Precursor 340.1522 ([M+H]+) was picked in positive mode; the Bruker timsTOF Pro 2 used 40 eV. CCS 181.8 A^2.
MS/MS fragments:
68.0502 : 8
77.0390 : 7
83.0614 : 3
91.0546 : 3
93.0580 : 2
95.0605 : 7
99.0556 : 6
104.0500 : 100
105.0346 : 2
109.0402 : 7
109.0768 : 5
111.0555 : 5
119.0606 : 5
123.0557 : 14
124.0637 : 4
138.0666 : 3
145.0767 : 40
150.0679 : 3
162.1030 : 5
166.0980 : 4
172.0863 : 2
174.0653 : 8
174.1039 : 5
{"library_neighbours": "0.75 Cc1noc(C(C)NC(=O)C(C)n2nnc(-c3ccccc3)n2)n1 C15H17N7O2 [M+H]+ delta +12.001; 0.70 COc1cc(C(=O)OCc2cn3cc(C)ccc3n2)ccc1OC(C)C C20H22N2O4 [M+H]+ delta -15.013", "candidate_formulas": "C16H17N7O2 (+1.6 ppm), C8H21F4N7OS (-4.5 ppm), C15H21N3O6 (+5.6 ppm); 50 CHNOPSFCl formulas within 10 ppm", "formula": "C16H17N7O2", "precursor_ion": "C16H18N7O2+", "diagnostic_ions": "77.0390 = phenyl", "smiles": "CC(C(=O)NCc1nc(C2CC2)no1)n1nnc(-c2ccccc2)n1"}
